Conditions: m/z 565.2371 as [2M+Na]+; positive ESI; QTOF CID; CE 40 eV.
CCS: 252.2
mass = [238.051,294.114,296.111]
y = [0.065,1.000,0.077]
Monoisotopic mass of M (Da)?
271.1242
What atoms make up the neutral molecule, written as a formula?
C13H21NO3S
Which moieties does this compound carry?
sulfonamide, benzene ring
SMILES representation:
CCOc1ccc(S(=O)(=O)NC(C)(C)C)cc1C
